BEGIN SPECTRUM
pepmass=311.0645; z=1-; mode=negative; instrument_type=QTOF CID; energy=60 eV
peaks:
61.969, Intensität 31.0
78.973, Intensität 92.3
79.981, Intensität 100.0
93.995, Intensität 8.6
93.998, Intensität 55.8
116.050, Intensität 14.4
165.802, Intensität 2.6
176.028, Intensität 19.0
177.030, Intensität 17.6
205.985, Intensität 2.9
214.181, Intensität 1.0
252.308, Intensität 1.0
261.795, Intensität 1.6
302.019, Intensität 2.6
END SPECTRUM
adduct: [M-H]-
neutral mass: 312.0715
formula: C12H16N4O2S2
fragments: 176.028 C8H6N3S-, 93.998 CH4NO2S-, 79.981 H2NO2S-, 78.973 HNO2S-, 61.969 NOS-
smiles: c12c(NCCS(N)(=O)=O)ncnc1sc1c2CCCC1
